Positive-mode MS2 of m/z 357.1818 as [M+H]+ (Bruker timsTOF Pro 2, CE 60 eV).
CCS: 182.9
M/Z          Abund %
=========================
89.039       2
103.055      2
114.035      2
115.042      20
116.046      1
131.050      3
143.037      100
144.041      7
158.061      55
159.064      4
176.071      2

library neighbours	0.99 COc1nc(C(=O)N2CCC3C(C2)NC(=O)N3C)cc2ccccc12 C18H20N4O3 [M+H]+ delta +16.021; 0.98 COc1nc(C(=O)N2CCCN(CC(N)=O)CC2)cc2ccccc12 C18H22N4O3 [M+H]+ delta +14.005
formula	C20H24N2O4
precursor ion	C20H25N2O4+
fragments	158.061 C10H8NO+; 143.037 C9H5NO+; 115.042 C8H5N+
smiles	C(=O)(c1cc2ccccc2c(OC)n1)N1CC(C)(C)OC2(CCOC2)C1
